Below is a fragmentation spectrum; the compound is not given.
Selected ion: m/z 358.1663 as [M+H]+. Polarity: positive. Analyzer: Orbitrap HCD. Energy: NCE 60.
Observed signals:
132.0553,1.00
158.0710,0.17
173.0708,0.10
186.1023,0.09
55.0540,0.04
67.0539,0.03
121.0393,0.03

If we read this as [M+H]+, the neutral should be 358.1663 - 1.0073 = 357.1590 Da.
28 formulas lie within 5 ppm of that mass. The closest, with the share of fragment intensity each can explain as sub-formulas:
C21H19N5O +0.2 ppm, 100%
C13H23N7O3S +2.0 ppm, 100%
C18H20FN5O2 -3.0 ppm, 100%
C19H24N3O2P -4.5 ppm, 100%
Candidate C21H19N5O preferred (+0.2 ppm, RDBE 15); candidates such as C13H23N7O3S achieve the same coverage only with more heteroatom kinds.
With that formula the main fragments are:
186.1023 C11H12N3+, loss of C10H8N2O
173.0708 C10H9N2O+, loss of C11H11N3
158.0710 C9H8N3+, loss of C12H12N2O
132.0553 C7H6N3+, loss of C14H14N2O
55.0540 C4H7+, loss of C17H13N5O
Likely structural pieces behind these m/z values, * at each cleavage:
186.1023 *C1CCN(c2cc(C#N)ccn2)CC1
173.0708 *n1nc(-c2ccccc2)ccc1=O
Formula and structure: C21H19N5O; N#Cc1ccnc(N2CCC(n3nc(-c4ccccc4)ccc3=O)CC2)c1
